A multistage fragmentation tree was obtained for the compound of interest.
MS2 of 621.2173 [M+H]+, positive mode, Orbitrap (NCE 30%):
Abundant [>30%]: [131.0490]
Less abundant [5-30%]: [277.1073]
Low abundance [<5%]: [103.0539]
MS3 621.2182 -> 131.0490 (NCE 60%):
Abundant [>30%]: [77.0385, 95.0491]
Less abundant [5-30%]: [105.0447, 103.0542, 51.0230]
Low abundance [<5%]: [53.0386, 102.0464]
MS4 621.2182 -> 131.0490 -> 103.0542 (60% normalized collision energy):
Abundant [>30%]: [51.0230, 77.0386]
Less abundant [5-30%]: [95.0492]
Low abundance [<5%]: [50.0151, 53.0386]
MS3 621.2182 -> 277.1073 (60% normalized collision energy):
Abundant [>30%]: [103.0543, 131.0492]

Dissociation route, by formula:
C30H37O14+ -(C21H30O13)-> C9H7O+ -(CO)-> C8H7+
C30H37O14+ -(C15H20O9)-> C15H17O5+
FORMULA: C30H36O14
SMILES: CC1=CC(=O)C2(OC3OC(C)C(O)C(OC(=O)C=Cc4ccccc4)C3O)C=COC(OC3OC(CO)C(O)C(O)C3O)C12
